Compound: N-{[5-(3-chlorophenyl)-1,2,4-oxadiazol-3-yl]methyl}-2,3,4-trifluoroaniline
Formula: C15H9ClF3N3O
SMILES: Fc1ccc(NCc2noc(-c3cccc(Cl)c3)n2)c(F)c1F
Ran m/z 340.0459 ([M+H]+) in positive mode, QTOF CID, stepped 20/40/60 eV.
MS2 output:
160.038 999 C7H5F3N+
138.996 374
111.001 212
132.019 159
322.036 133 C15H8ClF3N3+
113.021 73
133.027 61 C6H4F3+
320.040 58 C15H9ClF2N3O+
185.033 35
158.022 35 C7H3F3N+
140.032 26
120.025 24
183.038 22
CCS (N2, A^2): 175.3
